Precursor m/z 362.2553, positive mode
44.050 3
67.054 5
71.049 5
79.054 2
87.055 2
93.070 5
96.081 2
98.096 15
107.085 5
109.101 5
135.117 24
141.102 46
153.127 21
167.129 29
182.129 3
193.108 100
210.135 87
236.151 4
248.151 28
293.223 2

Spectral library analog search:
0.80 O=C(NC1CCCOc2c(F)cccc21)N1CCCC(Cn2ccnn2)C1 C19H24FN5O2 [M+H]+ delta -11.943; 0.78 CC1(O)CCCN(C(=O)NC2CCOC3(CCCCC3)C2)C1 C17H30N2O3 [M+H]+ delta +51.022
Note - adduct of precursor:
[M+H]+
What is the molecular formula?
C19H31N5O2
Which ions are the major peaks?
248.151 C12H18N5O+, 210.135 C9H16N5O+, 193.108 C9H13N4O+, 167.129 C8H15N4+, 153.127 C10H17O+, 141.102 C7H13N2O+, 135.117 C10H15+, 98.096 C6H12N+
How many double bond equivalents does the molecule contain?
7
What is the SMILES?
O=C(NC1CCOC2(CCCCC2)C1)N1CCCC(Cn2ccnn2)C1
Which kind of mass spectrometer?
Orbitrap ID-X
Energy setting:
NCE 30%
